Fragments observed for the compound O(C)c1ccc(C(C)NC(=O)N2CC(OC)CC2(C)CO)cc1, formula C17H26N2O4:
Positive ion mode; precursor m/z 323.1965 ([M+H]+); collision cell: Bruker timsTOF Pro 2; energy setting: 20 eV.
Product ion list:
#m/z,Rel. Int.
135.0808,100
146.1178,82
172.0972,23
189.1238,21
323.1971,7
128.1076,4
96.0813,3
114.0918,2
CCS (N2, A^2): 180.9
